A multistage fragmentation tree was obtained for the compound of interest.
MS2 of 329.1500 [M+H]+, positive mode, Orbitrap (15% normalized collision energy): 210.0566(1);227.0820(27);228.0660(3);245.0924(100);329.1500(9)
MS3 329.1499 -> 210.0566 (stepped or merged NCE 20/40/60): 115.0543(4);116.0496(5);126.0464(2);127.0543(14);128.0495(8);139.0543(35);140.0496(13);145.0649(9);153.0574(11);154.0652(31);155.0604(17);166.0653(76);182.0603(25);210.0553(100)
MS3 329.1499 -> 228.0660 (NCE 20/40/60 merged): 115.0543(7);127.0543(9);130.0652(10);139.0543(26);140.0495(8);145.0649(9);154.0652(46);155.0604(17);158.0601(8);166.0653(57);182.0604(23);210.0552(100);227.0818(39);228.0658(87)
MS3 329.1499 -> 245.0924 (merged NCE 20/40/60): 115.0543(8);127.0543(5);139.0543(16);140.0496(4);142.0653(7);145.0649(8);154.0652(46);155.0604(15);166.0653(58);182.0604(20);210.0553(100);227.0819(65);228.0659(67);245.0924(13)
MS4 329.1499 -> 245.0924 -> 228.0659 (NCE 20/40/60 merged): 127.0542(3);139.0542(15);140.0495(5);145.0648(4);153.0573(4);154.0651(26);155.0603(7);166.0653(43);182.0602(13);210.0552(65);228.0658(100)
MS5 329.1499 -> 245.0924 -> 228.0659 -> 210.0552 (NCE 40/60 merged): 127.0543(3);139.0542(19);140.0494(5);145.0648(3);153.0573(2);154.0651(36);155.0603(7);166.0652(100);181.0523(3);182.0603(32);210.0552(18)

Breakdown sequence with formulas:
C18H21N2O4+ -(C5H13NO2)-> C13H8NO2+
C18H21N2O4+ -(C5H11NO)-> C13H10NO3+
C18H21N2O4+ -(C5H8O)-> C13H13N2O3+ -(H3N)-> C13H10NO3+ -(H2O)-> C13H8NO2+
Q: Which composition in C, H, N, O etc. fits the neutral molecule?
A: C18H20N2O4
Q: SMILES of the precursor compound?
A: CC(C)CC(=O)n1cc(C(N)=O)c(=O)cc1C(O)c1ccccc1
